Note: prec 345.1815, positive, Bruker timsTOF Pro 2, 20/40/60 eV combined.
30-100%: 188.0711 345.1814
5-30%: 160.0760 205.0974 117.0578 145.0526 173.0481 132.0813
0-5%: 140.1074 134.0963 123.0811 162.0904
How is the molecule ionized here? [M+H]+. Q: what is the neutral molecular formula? C19H24N2O4. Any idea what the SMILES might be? CC1(C)C(=O)Nc2ccc(C(=O)NC3CCOC34CCOCC4)cc21.
